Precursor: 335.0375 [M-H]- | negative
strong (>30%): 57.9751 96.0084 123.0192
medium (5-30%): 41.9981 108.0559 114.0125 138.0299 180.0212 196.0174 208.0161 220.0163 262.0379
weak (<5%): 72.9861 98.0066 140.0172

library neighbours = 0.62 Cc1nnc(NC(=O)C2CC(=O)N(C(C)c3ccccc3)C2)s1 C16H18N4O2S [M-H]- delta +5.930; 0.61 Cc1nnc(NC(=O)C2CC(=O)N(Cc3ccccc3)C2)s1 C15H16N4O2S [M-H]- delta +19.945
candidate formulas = C14H13ClN4O2S (0.0 ppm), C12H9FN6O3S (+2.1 ppm), C19H12O4S (-2.5 ppm), C10H11F2N4O5P (+3.8 ppm), C9H13ClF4N4OS (+3.9 ppm); 62 CHNOPSFCl formulas within 5 ppm
formula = C14H13ClN4O2S
fragments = 220.0163 C11H7ClNO2-, 114.0125 C3H4N3S-, 41.9981 CNO-
smiles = Cc1nnc(NC(=O)C2CC(=O)N(c3ccc(Cl)cc3)C2)s1
name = 1-(4-chlorophenyl)-N-(5-methyl-1,3,4-thiadiazol-2-yl)-5-oxo-3-pyrrolidinecarboxamide
instrument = Orbitrap ID-X
collision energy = 60% (normalized)
